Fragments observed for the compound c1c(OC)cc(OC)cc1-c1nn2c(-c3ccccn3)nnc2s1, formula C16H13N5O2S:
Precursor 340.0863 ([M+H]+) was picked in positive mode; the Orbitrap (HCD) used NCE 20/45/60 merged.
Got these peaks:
**Large, 30-100%** 105.0442	340.0859
**Medium, 5-30%** 125.0592	325.0625
**Small, 0-5%** 96.0439	149.0705	178.0733	296.0599
